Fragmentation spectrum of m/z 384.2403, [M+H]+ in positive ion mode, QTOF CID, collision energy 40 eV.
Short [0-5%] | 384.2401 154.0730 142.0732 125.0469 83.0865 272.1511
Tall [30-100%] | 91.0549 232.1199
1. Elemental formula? C21H29N5O2
2. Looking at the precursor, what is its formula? C21H30N5O2+
3. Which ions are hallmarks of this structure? 91.0549 = benzyl/tropylium
4. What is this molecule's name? N-{1-[(benzylcarbamoyl)methyl]-1H-1,2,4-triazol-3-yl}-3-cyclohexyl-2-methylpropanamide
5. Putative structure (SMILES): CC(CC1CCCCC1)C(=O)Nc1ncn(CC(=O)NCc2ccccc2)n1
